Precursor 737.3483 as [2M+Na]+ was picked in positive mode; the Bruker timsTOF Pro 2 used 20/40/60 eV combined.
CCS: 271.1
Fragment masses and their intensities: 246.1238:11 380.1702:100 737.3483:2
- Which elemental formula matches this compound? C18H23N5O3
- Molecular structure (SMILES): CC(C)c1nc(C2CCCCCN2C(=O)c2ccc(C(N)=O)cn2)no1
